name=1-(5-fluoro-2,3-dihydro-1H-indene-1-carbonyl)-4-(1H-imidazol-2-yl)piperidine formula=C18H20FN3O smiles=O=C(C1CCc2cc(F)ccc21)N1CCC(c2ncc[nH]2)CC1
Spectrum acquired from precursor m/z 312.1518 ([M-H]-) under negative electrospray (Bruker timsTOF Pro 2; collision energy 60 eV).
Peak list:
- 93.0464/39
- 106.0543/22
- 119.0616/8 (C7H7N2-)
- 121.0779/12
- 133.0770/4 (C8H9N2-)
- 148.0885/61 (C8H10N3-)
- 150.1041/100 (C8H12N3-)
CCS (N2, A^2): 179.9
